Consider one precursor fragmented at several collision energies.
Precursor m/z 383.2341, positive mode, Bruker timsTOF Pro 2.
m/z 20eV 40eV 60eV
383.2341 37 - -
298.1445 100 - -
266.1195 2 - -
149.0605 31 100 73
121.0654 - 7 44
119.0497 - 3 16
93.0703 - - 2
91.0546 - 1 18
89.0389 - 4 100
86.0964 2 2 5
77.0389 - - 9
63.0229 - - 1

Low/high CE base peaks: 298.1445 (C18H20NO3+) / 89.0389 (C7H5+).
1. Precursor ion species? [M+H]+
2. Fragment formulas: 298.1445 C18H20NO3+, 149.0605 C9H9O2+, 121.0654 C8H9O+, 119.0497 C8H7O+, 91.0546 C7H7+, 89.0389 C7H5+
3. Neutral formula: C23H30N2O3
4. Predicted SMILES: O(C)c1ccccc1C(CNC(=O)c1cccc(COC)c1)N1CCCCC1
